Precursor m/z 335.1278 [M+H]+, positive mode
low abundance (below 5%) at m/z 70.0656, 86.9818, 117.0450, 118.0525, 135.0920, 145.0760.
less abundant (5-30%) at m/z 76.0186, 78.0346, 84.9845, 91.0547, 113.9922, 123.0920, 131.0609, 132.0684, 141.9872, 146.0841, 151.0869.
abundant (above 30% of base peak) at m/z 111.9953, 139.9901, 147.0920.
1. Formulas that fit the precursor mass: C11H16F2N6O4 (+1.2 ppm), C16H19ClN4O2 (+2.6 ppm), C17H14N6O2 (+8.1 ppm), C9H24ClFN6S2 (+8.6 ppm); 76 CHNOPSFCl formulas within 10 ppm
2. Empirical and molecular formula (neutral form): C16H19ClN4O2
3. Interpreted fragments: 151.0869 C8H11N2O+, 147.0920 C9H11N2+, 139.9901 C6H3ClNO+, 132.0684 C8H8N2+, 131.0609 C8H7N2+, 123.0920 C7H11N2+, 111.9953 C5H3ClN+, 76.0186 C5H2N+
4. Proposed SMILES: c1(C(=O)N2CC(OC)CC2c2nc(C)c(C)[nH]2)ccncc1Cl
5. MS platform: Bruker timsTOF Pro 2
6. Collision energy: 60 eV
